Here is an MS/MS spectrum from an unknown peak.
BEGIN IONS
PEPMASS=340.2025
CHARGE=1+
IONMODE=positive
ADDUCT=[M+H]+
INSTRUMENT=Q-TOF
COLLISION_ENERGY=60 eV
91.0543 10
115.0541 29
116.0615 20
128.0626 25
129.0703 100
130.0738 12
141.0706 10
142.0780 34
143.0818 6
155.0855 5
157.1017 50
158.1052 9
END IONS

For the [M+H]+ case the neutral comes to 340.2025 - 1.0073 = 339.1952 Da.
Candidate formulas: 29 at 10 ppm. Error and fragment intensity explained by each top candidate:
C20H25N3O2 +1.6 ppm, 100%
C17H26FN3O3 -1.8 ppm, 95%
C13H22FN9O +6.2 ppm, 96%
C17H29N3O2S -8.3 ppm, 97%
C16H21N9 +9.5 ppm, 91%
On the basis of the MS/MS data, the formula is C20H25N3O2 (+1.6 ppm; 10 rings and double bonds).
Which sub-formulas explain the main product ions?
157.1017 C12H13+, loss of C8H13N3O2
142.0780 C11H10+, loss of C9H16N3O2
129.0703 C10H9+, loss of C10H17N3O2
128.0626 C10H8+, loss of C10H18N3O2
116.0615 C9H8+, loss of C11H18N3O2
115.0541 C9H7+, loss of C11H19N3O2
91.0543 C7H7+, loss of C13H19N3O2; benzyl/tropylium
Output: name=8-[(1,2,2a,3,4,5-hexahydroacenaphthylen-1-yl)amino]-1,3-diazaspiro[4.5]decane-2,4-dione; formula=C20H25N3O2; smiles=O=C1NC(=O)C2(CCC(NC3CC4CCCc5cccc3c54)CC2)N1
